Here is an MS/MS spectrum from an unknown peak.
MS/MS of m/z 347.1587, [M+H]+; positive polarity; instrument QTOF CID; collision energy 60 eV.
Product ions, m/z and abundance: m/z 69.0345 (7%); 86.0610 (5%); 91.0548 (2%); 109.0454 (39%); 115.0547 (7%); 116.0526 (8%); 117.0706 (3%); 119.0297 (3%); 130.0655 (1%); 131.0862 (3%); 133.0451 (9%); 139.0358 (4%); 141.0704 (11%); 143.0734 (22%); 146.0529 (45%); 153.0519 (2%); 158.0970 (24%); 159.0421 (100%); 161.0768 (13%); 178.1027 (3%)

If [M+H]+ is correct, the neutral compound is 347.1587 - 1.0073 = 346.1514 Da.
Elemental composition C16H21F3N2O3 (+2.9 ppm, RDBE 6), picked from 68 formulas within 10 ppm.
Peak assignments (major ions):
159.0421 C8H6F3+, loss of C8H16N2O3
139.0358 C8H5F2+, loss of C8H17FN2O3
133.0451 C9H6F+, loss of C7H16F2N2O3
86.0610 C4H8NO+, loss of C12H14F3NO2
69.0345 C4H5O+, loss of C12H17F3N2O2
Fragment-to-structure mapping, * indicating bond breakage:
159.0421 *C(*)c1ccccc1C(F)(F)F
86.0610 *NC1COCC1*
69.0345 *C1COCC1*
Structure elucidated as CC(NC(=O)NC1COCC1O)C(C)c1ccccc1C(F)(F)F; its formula is C16H21F3N2O3.
